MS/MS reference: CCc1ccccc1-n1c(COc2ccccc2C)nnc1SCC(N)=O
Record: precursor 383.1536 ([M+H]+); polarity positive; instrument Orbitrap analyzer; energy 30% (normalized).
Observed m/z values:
major [30-100%] at m/z 185.0951,186.1028 [C11H12N3+],218.0753 [C11H12N3S+].
moderate [5-30%] at m/z 190.0562,231.0833,258.0703 [C13H12N3OS+],366.1285 [C20H20N3O2S+].
minor [0-5%] at m/z 217.0674.
